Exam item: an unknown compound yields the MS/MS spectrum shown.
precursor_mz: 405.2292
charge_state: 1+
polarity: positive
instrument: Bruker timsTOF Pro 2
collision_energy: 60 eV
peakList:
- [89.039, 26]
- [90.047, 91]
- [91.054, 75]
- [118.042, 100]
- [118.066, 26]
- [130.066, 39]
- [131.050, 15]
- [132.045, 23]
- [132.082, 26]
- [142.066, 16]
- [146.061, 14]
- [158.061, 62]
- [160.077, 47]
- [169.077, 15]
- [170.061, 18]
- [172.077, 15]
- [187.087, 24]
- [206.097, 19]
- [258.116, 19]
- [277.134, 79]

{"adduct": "[M+H]+", "formula": "C24H28N4O2", "groups": "amide, lactam, tertiary amine, benzene ring, piperazine, pyrrolidine", "smiles": "CN1CCN(Cc2ccc(C(=O)N3CCC4(C3)C(=O)Nc3ccccc34)cc2)CC1"}
